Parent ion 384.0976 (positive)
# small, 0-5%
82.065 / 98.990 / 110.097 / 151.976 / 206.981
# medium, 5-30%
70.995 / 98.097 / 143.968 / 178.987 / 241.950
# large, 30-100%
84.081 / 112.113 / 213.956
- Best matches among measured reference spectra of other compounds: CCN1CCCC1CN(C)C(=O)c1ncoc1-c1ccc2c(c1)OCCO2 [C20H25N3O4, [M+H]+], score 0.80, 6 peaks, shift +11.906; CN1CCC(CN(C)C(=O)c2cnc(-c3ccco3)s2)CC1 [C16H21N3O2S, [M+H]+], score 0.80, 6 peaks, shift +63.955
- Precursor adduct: [M+H]+
- Formulas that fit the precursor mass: C17H22ClN3OS2 (+2.7 ppm), C15H10FN9O3 (+3.3 ppm), C17H19F2N3OS2 (-9.0 ppm), C13H16F3N3O7 (-9.7 ppm); 149 CHNOPSFCl formulas within 10 ppm
- Molecular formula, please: C17H22ClN3OS2
- What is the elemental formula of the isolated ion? C17H23ClN3OS2+
- Product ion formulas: 241.950 C9H5ClNOS2+, 213.956 C8H5ClNS2+, 112.113 C7H14N+, 98.097 C6H12N+, 84.081 C5H10N+
- Structure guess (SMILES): CCN1CCCC1CN(C)C(=O)Cc1csc(-c2ccc(Cl)s2)n1
- Instrument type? Bruker timsTOF Pro 2
- Energy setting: 60 eV
- CCS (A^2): 183.2
